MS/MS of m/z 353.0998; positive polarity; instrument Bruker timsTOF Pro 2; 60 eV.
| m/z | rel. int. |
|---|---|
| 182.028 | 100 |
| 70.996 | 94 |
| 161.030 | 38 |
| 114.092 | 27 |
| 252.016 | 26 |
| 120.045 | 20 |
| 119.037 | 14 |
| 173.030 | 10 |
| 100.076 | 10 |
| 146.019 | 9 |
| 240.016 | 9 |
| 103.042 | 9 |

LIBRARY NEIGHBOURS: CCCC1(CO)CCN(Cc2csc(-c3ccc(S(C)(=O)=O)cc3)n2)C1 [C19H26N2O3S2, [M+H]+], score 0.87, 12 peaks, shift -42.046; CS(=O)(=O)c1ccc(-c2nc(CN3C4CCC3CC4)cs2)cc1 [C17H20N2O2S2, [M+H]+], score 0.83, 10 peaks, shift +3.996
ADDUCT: [M+H]+
FORMULA: C16H20N2O3S2
FRAGMENTS: 252.016 C11H10NO2S2+; 161.030 C9H7NS+; 114.092 C6H12NO+
GROUPS: sulfone, alcohol, tertiary amine, benzene ring, pyrrolidine, thiazole
SMILES: CS(=O)(=O)c1ccc(-c2nc(CN3CCCC3CO)cs2)cc1
NAME: (1-{[2-(4-methanesulfonylphenyl)-1,3-thiazol-4-yl]methyl}pyrrolidin-2-yl)methanol
